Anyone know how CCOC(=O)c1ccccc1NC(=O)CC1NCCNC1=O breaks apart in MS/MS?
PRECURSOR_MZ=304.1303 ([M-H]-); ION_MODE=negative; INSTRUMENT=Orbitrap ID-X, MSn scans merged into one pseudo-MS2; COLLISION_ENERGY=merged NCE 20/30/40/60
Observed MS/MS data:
43.0188: 0.026
90.0349: 0.032
91.0427: 1.000
92.0505: 0.166
133.0533: 0.081
134.0611: 0.046
135.0324: 0.665
136.0402: 0.167
164.0714: 0.693
178.0508: 0.043
206.0819: 0.253
304.1292: 0.140
